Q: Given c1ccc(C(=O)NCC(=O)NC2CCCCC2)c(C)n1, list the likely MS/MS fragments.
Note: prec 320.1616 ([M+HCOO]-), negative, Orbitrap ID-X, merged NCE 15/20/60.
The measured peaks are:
  41.9981 / 5
  44.9977 / 19
  92.0500 / 18
  153.1028 / 4
  181.0978 / 3
  274.1560 / 100
